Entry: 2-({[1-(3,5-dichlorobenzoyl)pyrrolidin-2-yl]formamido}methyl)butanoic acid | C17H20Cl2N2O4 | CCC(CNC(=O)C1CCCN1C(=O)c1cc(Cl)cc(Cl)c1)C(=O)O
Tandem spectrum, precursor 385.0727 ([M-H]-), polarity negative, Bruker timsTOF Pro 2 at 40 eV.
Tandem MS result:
111.0195;187
116.0706;194 [C5H10NO2-]
139.0511;1000 [C6H7N2O2-]
144.9618;334 [C6H3Cl2-]
170.0594;39
178.0053;140 [C9H5ClNO-]
187.9669;170 [C7H4Cl2NO-]
206.0379;648 [C11H9ClNO-]
238.9777;188 [C10H5Cl2N2O-]
242.0141;950 [C11H10Cl2NO-]
249.0468;73
285.0184;68 [C12H11Cl2N2O2-]
Ion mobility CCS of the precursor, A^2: 189.6
